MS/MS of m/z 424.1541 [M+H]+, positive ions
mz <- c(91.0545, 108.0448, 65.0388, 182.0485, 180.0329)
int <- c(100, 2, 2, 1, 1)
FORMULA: C22H22ClN5O2
SMILES: O=C(NCc1cccnc1OCc1ccccc1)c1nc(N2CCCC2)ncc1Cl
INSTRUMENT: Bruker timsTOF Pro 2
COLLISION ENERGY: 60 eV
CCS: 193.0
